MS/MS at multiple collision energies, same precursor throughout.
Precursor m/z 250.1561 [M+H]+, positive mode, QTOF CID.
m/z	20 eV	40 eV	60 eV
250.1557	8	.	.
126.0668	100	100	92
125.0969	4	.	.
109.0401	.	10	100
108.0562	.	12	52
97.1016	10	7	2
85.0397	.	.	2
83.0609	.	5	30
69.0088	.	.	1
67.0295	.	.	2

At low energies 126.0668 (C5H8N3O+) dominates the spectrum; 109.0401 (C5H5N2O+) does so at high energies.
- Assigned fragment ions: 126.0668 C5H8N3O+, 109.0401 C5H5N2O+, 108.0562 C5H6N3+, 97.1016 C7H13+, 83.0609 C4H7N2+
- Which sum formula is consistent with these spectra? C13H19N3O2
- Name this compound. 2-cyclohexyl-N-(6-methyl-2-oxo-1,2-dihydropyrimidin-4-yl)acetamide
- What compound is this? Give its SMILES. Cc1cc(NC(=O)CC2CCCCC2)nc(=O)[nH]1
